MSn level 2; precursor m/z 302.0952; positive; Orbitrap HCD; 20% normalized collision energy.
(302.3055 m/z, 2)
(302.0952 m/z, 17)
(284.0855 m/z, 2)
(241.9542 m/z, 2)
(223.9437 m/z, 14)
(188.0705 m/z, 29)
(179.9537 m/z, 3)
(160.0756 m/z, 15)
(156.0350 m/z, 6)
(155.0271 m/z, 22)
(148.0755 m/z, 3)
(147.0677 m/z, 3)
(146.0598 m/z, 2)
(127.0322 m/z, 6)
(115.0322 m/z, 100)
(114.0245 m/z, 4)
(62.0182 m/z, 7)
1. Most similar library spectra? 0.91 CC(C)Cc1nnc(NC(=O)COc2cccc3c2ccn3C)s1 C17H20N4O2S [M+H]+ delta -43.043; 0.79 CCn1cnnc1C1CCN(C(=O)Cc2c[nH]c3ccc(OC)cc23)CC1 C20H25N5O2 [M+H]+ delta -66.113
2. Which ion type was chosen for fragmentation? [M+H]+
3. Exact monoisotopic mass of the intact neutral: 301.0885
4. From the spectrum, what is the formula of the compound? C15H15N3O2S
5. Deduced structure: Cc1cnc(NC(=O)COc2cccc3c2ccn3C)s1
